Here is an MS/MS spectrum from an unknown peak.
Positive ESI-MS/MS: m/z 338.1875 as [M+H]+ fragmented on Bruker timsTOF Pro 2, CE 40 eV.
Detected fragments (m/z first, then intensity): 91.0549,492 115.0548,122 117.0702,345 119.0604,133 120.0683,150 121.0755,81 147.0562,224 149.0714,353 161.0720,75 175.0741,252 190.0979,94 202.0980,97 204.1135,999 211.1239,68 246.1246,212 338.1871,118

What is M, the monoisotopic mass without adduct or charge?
337.1790
Can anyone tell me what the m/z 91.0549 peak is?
C7H7+
What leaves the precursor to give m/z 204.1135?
C9H10O
Provide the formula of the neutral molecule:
C20H23N3O2
Compute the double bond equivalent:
11
Top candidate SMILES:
C=CCNC(=O)c1ccc(N2CCOC(Cc3ccccc3)C2)nc1
